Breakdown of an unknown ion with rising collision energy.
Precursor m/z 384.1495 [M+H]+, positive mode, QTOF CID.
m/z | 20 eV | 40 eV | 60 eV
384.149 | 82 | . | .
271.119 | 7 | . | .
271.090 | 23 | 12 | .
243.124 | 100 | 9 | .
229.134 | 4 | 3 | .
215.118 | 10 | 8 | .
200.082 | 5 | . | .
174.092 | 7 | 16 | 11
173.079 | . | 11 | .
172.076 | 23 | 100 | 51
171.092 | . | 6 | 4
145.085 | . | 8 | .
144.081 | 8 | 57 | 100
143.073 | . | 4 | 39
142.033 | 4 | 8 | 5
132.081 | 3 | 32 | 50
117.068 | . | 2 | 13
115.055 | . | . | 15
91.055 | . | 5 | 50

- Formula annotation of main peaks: 243.124 C13H15N4O+, 91.055 C7H7+
- what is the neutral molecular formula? C19H21N5O2S
- Molecule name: 3-(4-methyl-1,3-thiazol-2-yl)-4-[5-methyl-1-(4-methylphenyl)-1H-1,2,3-triazole-4-carbonyl]morpholine
- Resolved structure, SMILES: Cc1ccc(-n2nnc(C(=O)N3CCOCC3c3nc(C)cs3)c2C)cc1
